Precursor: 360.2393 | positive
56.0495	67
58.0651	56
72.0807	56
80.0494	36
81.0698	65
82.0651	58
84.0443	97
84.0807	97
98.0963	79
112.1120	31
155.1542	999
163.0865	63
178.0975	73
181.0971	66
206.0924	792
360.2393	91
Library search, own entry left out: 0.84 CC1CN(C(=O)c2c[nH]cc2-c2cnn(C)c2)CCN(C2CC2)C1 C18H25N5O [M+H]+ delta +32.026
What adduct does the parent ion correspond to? [M+H]+
Molecule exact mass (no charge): 359.2321
Which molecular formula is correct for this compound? C19H29N5O2
Annotated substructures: tertiary amine, urea, pyridine, morpholine, pyrrolidine
SMILES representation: CCN1CCC2CCC(C1)N2C(=O)Nc1ccc(N2CCOCC2)cn1
Instrument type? Orbitrap ID-X, MSn scans merged into one pseudo-MS2
Collision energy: NCE 20/30/40/60 merged
